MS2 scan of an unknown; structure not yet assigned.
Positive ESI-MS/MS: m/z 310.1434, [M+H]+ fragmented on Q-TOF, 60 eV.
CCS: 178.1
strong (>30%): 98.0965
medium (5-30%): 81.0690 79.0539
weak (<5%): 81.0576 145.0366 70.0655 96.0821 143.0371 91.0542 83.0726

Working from [M+H]+: M = 310.1434 - 1.0073 = 309.1361 Da.
Within 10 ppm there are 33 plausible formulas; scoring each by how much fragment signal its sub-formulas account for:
C14H20ClN5O +1.6 ppm, 100%
C15H15N7O +7.5 ppm, 100%
C17H16FN5 -9.2 ppm, 100%
The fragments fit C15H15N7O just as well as C14H20ClN5O, but the true formula is C14H20ClN5O (+1.6 ppm, RDBE 7).
Fragment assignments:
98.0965 C6H12N+, loss of C8H9ClN4O
81.0690 C6H9+, loss of C8H12ClN5O
81.0576 C5H7N+, loss of C9H14ClN4O
79.0539 C6H7+, loss of C8H14ClN5O
The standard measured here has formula C14H20ClN5O and structure Cc1nn(Cc2nc(C3CCCCCN3)no2)c(C)c1Cl.
